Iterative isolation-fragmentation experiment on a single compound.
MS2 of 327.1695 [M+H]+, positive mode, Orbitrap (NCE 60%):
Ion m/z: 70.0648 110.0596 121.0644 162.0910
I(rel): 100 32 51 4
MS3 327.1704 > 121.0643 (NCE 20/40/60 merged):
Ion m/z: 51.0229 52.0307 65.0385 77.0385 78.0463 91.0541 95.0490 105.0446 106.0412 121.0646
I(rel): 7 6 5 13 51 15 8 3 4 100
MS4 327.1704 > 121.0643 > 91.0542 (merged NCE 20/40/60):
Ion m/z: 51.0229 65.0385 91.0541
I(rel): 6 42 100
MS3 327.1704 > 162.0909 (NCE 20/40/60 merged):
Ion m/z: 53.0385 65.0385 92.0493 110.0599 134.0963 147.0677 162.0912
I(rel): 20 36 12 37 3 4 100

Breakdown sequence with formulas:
C19H23N2O3+ -(C11H14N2O2)-> C8H9O+ -(CH2O)-> C7H7+
C19H23N2O3+ -(C9H11NO2)-> C10H12NO+
{"formula": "C19H22N2O3", "smiles": "COc1ccc(CC(=O)N2CCC(Oc3ccc(C)cn3)C2)cc1"}
